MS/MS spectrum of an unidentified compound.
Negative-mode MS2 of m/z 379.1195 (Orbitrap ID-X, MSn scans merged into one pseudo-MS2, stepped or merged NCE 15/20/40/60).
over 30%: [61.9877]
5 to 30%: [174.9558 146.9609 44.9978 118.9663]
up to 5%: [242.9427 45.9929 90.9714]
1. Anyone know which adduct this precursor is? [M+HCOO]-
2. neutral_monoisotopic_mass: 334.1197
3. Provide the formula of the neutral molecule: C16H19ClN4O2
4. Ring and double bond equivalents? 9
5. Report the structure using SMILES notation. Cc1noc(C)c1C(=O)N1C2CCC1CC(n1cc(Cl)cn1)C2
